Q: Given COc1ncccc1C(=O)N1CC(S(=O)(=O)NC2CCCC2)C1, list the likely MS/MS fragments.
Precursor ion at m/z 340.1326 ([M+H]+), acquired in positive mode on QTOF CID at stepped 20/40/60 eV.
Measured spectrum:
mz: [78.0340, 80.0501, 106.0289, 108.0448, 122.0238, 124.1124, 136.0399, 340.1332]
intensity: [111, 45, 27, 33, 69, 53, 1000, 479]
